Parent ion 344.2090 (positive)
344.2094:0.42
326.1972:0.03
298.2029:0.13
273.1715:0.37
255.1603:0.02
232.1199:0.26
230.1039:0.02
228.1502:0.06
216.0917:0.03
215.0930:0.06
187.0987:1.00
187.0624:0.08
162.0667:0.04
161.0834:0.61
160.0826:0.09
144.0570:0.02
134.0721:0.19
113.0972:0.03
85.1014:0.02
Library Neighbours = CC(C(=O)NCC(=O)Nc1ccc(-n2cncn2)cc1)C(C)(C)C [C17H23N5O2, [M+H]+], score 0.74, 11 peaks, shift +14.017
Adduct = [M+H]+
Formula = C18H25N5O2
Fragments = 298.2029 C17H24N5+, 232.1199 C11H14N5O+, 215.0930 C11H11N4O+, 187.0987 C10H11N4+, 187.0624 C9H7N4O+, 161.0834 C8H9N4+, 113.0972 C7H13O+
Smiles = CC(NC(=O)CCC(C)(C)C)C(=O)Nc1ccc(-n2cncn2)cc1
Instrument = Bruker timsTOF Pro 2
Collision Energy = 40 eV
Ccs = 203.6
